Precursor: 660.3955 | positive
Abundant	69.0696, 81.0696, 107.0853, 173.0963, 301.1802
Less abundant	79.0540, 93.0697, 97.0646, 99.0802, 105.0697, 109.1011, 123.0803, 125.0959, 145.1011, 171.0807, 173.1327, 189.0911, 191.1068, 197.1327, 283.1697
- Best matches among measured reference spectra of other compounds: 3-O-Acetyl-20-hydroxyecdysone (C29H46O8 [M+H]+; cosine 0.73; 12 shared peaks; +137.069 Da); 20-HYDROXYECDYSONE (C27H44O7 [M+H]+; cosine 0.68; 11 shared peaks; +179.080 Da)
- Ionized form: [M+NH4]+
- Provide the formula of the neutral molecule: C33H54O12
- Peak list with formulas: 301.1802 C19H25O3+; 173.0963 C12H13O+; 107.0853 C8H11+; 81.0696 C6H9+; 69.0696 C5H9+
- NP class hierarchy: Terpenoids; Steroids; Ecdysteroids
- SMILES: C1(O)CC2C(=O)C=C3C(CCC4(C)C(C(C)(O)C(O)CCC(C)(C)OC5OC(CO)C(O)C(O)C5O)CCC34O)C2(C)CC1O
- Source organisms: Rhaponticum carthamoides, Pfaffia iresinoides
- Instrument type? Orbitrap ID-X
- CE: NCE 60
